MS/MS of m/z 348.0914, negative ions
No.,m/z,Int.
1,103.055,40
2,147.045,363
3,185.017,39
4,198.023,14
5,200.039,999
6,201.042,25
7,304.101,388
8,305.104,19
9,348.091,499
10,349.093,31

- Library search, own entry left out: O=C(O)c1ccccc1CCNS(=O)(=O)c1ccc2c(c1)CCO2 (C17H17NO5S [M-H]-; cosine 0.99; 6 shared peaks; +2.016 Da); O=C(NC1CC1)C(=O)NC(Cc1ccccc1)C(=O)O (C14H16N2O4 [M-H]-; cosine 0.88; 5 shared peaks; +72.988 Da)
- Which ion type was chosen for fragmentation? [M-H]-
- Possible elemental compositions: C17H19NO5S (+0.8 ppm), C12H26Cl2NO4P (+2.9 ppm), C17H16FNO6 (+7.2 ppm); 84 CHNOPSFCl formulas within 10 ppm
- Top-ranked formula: C17H19NO5S
- Losses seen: CO2 (carbon dioxide) to 304.101
- Structure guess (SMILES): COc1ccc(S(=O)(=O)NCCc2ccccc2C(=O)O)cc1C
- Instrument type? Bruker timsTOF Pro 2
- Which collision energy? 20 eV
- Collision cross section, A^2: 175.7
